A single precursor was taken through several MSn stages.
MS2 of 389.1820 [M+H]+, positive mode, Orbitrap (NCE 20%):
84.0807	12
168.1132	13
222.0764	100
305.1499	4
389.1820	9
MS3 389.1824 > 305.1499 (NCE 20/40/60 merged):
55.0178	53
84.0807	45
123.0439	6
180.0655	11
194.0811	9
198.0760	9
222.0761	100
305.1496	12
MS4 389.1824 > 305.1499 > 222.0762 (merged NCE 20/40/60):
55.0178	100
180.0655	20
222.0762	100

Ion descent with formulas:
C19H25N4O5+ -(C3H4N2O)-> C16H21N2O4+ -(C5H9N)-> C11H12NO4+
- So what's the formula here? C19H24N4O5
- Putative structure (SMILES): Cc1noc(C2CCCCN2C(=O)CCN2C(=O)C3C4CCC(O4)C3C2=O)n1
